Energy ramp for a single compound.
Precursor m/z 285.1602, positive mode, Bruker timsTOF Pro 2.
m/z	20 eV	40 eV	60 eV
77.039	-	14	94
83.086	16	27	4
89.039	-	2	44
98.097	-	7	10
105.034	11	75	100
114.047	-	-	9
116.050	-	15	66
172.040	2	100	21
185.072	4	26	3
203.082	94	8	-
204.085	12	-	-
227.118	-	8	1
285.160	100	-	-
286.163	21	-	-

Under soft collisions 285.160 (C17H21N2O2+) leads; under hard collisions 105.034 (C7H5O+) leads.
Which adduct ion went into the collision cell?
[M+H]+
Determine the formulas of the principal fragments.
203.082 C11H11N2O2+; 185.072 C11H9N2O+; 172.040 C10H6NO2+; 116.050 C8H6N+; 105.034 C7H5O+; 83.086 C6H11+; 77.039 C6H5+
What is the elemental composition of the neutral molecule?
C17H20N2O2
Structure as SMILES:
c1c(C(=O)N(C)C(C)C2(C)CC2)noc1-c1ccccc1
